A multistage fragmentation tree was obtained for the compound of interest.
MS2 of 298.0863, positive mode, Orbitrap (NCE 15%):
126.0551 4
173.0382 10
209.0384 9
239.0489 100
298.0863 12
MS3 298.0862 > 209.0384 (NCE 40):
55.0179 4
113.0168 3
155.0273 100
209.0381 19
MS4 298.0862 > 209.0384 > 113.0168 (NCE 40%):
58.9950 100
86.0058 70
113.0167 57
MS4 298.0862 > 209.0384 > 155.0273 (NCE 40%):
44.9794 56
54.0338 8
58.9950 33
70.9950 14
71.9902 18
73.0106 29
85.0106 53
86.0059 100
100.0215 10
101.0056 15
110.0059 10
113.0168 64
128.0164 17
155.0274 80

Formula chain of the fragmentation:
C12H16N3O4S+ -(C3H7NO2)-> C9H9N2O2S+ -(C5H4O2)-> C4H5N2S+
C12H16N3O4S+ -(C3H7NO2)-> C9H9N2O2S+ -(C3H2O)-> C6H7N2OS+
ADDUCT	[M+H]+
FORMULA	C12H15N3O4S
SMILES	n1cc(C2(O)COC2)sc1NC(=O)C1CN(C(C)=O)C1
